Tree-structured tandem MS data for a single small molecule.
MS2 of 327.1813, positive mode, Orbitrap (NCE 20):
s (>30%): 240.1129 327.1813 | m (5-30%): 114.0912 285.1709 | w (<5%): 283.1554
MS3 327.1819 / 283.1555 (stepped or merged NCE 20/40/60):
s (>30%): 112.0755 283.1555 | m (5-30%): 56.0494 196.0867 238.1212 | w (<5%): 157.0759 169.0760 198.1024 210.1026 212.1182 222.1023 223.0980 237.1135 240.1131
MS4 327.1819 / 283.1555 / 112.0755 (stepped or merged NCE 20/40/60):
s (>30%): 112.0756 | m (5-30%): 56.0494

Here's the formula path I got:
C18H23N4O2+, minus C2H4O gives C16H19N4O+, minus C10H9N3 gives C6H10NO+
Adduct	[M+H]+
Formula	C18H22N4O2
Smiles	CC(=O)c1c(C)nn2c3ccccc3n(CCN3CCOCC3)c12
Name	1-[2-methyl-4-(2-morpholin-4-ylethyl)-4H-pyrazolo[1,5-a]benzimidazol-3-yl]ethanone
